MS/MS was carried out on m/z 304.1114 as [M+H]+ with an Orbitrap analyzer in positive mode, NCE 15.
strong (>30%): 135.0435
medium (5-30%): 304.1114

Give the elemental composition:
C15H17N3O2S
Which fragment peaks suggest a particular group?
135.0435 = methylenedioxybenzyl or methoxybenzoyl
Functional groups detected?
secondary amine; thioether; benzene ring; pyrimidine
Connectivity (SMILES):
n1cccnc1SCCCNCc1ccc2c(c1)OCO2
